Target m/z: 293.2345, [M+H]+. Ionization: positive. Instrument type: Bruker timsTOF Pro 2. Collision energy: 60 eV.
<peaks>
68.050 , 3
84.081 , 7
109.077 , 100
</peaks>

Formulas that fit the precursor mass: C14H33N2O2P (-2.5 ppm), C16H28N4O (+3.1 ppm), C15H32O5 (+7.7 ppm), C9H25FN10 (+8.4 ppm), C13H32N4OS (-8.4 ppm); 7 CHNOPSFCl formulas within 10 ppm. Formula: C16H28N4O. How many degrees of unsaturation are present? 5. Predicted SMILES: Cc1nn(CC(C)C)c(C)c1CC(=O)N1CCC(CN)C1.
